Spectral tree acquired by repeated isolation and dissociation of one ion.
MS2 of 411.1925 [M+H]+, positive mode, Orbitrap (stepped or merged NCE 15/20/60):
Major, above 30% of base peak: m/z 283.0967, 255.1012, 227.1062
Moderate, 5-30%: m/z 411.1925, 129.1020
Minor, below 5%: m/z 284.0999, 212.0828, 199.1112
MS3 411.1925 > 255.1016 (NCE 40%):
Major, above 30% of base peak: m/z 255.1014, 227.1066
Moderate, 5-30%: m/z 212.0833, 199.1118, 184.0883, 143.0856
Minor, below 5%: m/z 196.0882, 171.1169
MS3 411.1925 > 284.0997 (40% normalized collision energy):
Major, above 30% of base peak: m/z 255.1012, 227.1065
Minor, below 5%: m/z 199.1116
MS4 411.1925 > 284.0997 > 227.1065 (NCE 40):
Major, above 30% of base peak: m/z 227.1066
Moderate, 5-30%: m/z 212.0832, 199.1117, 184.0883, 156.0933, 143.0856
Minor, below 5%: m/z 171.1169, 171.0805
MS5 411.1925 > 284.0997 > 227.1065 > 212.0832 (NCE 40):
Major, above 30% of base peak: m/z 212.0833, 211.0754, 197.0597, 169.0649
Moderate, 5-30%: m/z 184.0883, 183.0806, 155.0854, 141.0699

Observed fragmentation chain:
C23H27N2O5+ -(C7H12N2O2)-> C16H15O3+
FORMULA	C23H26N2O5
SMILES	Cc1oc2c(C)c3oc(=O)c(CC(=O)N4CCC(C(N)=O)CC4)c(C)c3cc2c1C
